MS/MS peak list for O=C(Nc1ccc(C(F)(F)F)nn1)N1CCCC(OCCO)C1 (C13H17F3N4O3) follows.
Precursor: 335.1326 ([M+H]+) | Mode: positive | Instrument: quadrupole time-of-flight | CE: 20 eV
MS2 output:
+++ (30-100%): 146.1183 [C7H16NO2+] | ++ (5-30%): 84.0813 [C5H10N+] / 128.0713 [C6H10NO2+] / 172.0976 [C8H14NO3+] / 190.0232 [C6H3F3N3O+] / 335.1335 [C13H18F3N4O3+] | + (0-5%): 110.0605 [C6H8NO+]
CCS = 170.3
